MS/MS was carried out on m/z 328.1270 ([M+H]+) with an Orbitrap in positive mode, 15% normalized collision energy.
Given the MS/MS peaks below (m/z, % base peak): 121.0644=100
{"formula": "C15H16F3N3O2", "smiles": "COc1ccc(CNC(=O)Cn2nc(C(F)(F)F)cc2C)cc1"}
